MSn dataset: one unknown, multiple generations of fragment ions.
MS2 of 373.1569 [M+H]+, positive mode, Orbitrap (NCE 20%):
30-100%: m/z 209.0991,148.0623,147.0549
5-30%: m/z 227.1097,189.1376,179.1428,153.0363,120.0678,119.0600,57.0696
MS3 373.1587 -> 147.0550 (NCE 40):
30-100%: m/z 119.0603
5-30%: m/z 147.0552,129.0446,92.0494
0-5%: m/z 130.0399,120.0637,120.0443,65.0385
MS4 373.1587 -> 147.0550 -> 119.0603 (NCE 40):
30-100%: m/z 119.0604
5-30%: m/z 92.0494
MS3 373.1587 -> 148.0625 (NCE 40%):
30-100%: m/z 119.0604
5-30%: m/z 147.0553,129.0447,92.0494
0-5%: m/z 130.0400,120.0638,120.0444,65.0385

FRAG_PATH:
C20H25N2O3S+ -(C12H18O2S)-> C8H7N2O+ -(CO)-> C7H7N2+
C20H25N2O3S+ -(C12H17O2S)-> C8H8N2O+
{"formula": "C20H24N2O3S", "smiles": "Cc1cc(C(C)(C)C)cc(C)c1S(=O)(=O)N1CC(=O)Nc2ccccc21"}
